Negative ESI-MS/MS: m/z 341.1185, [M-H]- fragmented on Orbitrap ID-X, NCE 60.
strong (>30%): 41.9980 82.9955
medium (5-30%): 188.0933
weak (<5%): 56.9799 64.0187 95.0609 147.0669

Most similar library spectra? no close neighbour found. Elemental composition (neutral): C16H18N6OS. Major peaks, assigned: 188.0933 C9H10N5-; 82.9955 C4H3S-; 41.9980 CNO-. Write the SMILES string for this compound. Cc1cc(C)n(-c2ccc(NCCNC(=O)c3cccs3)nn2)n1.
